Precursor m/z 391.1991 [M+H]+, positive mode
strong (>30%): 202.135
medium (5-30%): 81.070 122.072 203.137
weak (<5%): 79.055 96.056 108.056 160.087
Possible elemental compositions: C20H22N8O (+0.4 ppm), C11H31ClN8O3S (-2.6 ppm), C12H31N4O8P (+9.9 ppm); 83 CHNOPSFCl formulas within 10 ppm. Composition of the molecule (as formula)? C20H22N8O. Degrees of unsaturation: 14. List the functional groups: amide, pyrrolidine, pyrazole, pyrimidine. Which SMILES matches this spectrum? O=C(Nc1cnn(-c2ncccn2)c1)C1CC2CCCCC2N1c1ncccn1. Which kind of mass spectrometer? Bruker timsTOF Pro 2. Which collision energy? 40 eV. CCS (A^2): 200.7.
